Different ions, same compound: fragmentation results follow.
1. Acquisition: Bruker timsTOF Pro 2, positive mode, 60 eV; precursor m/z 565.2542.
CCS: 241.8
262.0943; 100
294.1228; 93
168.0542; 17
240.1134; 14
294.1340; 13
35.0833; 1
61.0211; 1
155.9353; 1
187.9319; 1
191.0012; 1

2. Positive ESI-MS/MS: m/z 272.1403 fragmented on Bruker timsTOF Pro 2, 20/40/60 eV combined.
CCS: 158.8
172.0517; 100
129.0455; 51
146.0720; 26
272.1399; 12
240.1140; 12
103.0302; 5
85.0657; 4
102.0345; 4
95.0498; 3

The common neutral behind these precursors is 271.1325 from 565.2542 as [2M+Na]+, 271.1330 from 272.1403 as [M+H]+.
1. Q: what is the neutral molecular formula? C15H17N3O2
2. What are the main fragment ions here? from the [M+H]+ precursor, 240.1140 C14H14N3O+, 172.0517 C9H6N3O+, 146.0720 C8H8N3+, 129.0455 C8H5N2+, 85.0657 C5H9O+
3. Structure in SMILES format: COC1(CC(=O)Nc2nccc3ncccc23)CCC1
4. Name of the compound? 2-(1-methoxycyclobutyl)-N-(1,6-naphthyridin-5-yl)acetamide
